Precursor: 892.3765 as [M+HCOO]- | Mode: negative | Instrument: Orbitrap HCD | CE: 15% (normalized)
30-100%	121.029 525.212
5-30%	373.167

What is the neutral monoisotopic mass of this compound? 847.3779
Deduce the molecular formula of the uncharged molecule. C46H57NO14
What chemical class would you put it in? Lipids and lipid-like molecules > Prenol lipids
Suggested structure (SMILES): CCCCCC(=O)NC(c1ccccc1)C(O)C(=O)OC1CC2(O)C(OC(=O)c3ccccc3)C3C4(OC(C)=O)COC4CC(O)C3(C)C(=O)C(OC(C)=O)C(=C1C)C2(C)C
Exam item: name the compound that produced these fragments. Taxol C
List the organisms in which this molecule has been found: Taxus cuspidata, Taxus baccata, Taxus wallichiana and 1 more
